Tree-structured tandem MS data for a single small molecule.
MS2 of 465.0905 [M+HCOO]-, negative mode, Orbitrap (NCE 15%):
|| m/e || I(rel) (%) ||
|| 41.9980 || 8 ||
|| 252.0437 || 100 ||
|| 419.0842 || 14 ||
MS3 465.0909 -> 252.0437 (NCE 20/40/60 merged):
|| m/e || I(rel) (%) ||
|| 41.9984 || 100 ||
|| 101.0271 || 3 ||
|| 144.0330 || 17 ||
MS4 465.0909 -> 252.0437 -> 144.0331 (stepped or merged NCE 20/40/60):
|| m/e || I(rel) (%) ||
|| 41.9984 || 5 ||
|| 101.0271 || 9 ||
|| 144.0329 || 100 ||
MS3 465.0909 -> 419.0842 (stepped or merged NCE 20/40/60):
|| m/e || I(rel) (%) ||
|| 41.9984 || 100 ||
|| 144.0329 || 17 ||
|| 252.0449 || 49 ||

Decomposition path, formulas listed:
C19H21N4O6S2- -(C9H11NO3S)-> C10H10N3O3S- -(C2H6NO2S)-> C8H4N2O-
C19H21N4O6S2- -(CH2O2)-> C18H19N4O4S2-
Formula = C18H20N4O4S2
Smiles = CCC(NC(=O)c1nnc(-c2ccc(S(=O)(=O)N(C)C)cc2)o1)c1cccs1
Name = 5-[4-(DIMETHYLSULFAMOYL)PHENYL]-N-[1-(THIOPHEN-2-YL)PROPYL]-1,3,4-OXADIAZOLE-2-CARBOXAMIDE
